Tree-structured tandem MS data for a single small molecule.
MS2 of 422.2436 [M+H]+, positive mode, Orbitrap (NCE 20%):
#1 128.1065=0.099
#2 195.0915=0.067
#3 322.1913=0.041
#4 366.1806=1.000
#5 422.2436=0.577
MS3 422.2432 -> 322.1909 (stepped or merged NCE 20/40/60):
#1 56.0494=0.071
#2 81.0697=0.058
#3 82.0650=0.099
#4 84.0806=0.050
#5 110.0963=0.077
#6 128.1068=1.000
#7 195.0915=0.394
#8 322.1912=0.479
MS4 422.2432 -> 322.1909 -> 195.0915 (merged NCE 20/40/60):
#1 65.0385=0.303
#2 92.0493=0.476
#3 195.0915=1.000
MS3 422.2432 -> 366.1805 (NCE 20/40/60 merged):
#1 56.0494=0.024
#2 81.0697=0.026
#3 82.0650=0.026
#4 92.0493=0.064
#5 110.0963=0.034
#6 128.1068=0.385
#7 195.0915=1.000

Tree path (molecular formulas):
C25H32N3O3+ -(C5H8O2)-> C20H24N3O+ -(C7H13NO)-> C13H11N2+
C25H32N3O3+ -(C4H8)-> C21H24N3O3+
1. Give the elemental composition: C25H31N3O3
2. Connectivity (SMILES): CC(C)(C)OC(=O)N1CCC(C(CO)n2c(-c3ccccc3)nc3ccccc32)CC1
